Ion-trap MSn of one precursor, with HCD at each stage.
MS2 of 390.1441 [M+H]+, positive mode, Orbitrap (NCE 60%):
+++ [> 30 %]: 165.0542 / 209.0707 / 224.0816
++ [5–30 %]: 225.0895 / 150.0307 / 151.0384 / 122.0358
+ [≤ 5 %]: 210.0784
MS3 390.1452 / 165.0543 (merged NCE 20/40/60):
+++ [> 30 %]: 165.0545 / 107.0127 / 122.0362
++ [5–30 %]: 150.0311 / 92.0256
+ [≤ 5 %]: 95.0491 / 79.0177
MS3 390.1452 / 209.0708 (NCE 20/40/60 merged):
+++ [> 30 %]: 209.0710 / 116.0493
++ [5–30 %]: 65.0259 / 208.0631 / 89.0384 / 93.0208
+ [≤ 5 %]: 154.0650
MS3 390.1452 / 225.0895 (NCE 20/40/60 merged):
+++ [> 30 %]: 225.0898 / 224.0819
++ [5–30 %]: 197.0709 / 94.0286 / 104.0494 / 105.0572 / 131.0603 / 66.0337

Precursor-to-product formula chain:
C22H20N3O4+, minus C13H11N3O gives C9H9O3+
C22H20N3O4+, minus C9H11NO3 gives C13H9N2O+
C22H20N3O4+, minus C9H9O3 gives C13H11N3O+
Formula: C22H19N3O4
Smiles: COc1cccc(OC)c1C(=O)NCc1ccc(-c2nc3ncccc3o2)cc1
